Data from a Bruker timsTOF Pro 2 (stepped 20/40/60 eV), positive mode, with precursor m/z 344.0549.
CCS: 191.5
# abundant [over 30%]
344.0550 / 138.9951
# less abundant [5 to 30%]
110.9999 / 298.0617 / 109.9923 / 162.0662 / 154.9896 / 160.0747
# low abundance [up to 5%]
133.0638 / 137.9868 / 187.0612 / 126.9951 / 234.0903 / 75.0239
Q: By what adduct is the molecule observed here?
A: [M+H]+
Q: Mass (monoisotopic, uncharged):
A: 343.0472
Q: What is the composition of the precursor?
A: C15H11ClN5O3+
Q: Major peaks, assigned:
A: 298.0617 C15H11ClN4O+, 187.0612 C9H7N4O+, 138.9951 C7H4ClO+, 110.9999 C6H4Cl+, 109.9923 C6H3Cl+
Q: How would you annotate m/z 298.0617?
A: C15H11ClN4O+
Q: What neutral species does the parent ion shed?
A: NO2 (a nitro radical) to 298.0617
Q: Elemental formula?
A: C15H10ClN5O3
Q: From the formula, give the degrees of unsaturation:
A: 13
Q: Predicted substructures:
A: amide, nitro, benzene ring, aryl chloride
Q: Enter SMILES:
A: O=C(Nc1ccc(-c2nnc[nH]2)cc1)c1cc(Cl)cc([N+](=O)[O-])c1
